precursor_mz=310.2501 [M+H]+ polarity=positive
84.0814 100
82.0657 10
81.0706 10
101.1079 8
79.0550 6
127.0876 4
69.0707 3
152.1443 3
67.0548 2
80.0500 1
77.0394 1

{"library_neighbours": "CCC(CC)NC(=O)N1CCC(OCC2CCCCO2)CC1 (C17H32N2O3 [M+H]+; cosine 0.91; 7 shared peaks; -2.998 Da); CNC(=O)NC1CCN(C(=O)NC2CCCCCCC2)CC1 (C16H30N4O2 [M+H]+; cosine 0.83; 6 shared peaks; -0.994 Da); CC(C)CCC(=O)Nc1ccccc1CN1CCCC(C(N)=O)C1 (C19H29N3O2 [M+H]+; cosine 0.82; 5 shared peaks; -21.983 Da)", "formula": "C17H31N3O2", "fragments": "84.0814 C5H10N+, 82.0657 C5H8N+, 81.0706 C6H9+", "smiles": "CC(C)=CCN1CCC(NC(=O)NC(C)(CO)C2CC2)CC1", "instrument": "Bruker timsTOF Pro 2", "collision_energy": "60 eV", "ccs": "180.1"}
